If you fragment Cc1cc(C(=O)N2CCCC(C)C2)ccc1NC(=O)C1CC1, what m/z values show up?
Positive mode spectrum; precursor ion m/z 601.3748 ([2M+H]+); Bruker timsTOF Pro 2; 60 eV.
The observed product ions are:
m=98.098 h=2
m=126.093 h=10
m=134.061 h=11
m=135.045 h=3
m=202.087 h=44
m=301.192 h=100
Collision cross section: 245.1
